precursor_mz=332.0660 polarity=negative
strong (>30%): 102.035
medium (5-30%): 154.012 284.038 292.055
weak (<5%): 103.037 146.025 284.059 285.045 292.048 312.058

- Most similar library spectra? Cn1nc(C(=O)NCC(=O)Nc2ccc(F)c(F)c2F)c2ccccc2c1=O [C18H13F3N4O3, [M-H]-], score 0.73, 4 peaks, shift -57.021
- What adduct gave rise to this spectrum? [M-H]-
- Enter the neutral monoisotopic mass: 333.0725
- Top-ranked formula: C16H10F3N3O2
- Annotated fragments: 312.058 C16H8F2N3O2-, 292.055 C16H7FN3O2-
- What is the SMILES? Cn1nc(C(=O)Nc2ccc(F)c(F)c2F)c2ccccc2c1=O
- MS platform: Bruker timsTOF Pro 2
- Energy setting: 40 eV
- CCS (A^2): 172.8
